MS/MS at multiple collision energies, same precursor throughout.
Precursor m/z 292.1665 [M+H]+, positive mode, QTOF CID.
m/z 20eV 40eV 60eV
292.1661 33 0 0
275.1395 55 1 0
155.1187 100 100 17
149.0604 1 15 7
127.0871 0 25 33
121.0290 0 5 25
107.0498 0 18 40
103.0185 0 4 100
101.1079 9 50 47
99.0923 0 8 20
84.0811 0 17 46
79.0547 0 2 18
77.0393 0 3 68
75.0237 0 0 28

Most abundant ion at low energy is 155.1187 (C8H15N2O+); at high energy it is 103.0185 (C7H3O+).
1. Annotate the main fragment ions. 275.1395 C15H19N2O3+; 155.1187 C8H15N2O+; 149.0604 C9H9O2+; 127.0871 C6H11N2O+; 121.0290 C7H5O2+; 107.0498 C7H7O+; 103.0185 C7H3O+; 101.1079 C5H13N2+
2. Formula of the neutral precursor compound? C15H21N3O3
3. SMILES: CC1CNCCN1C(=O)CCOc1ccc(C(N)=O)cc1
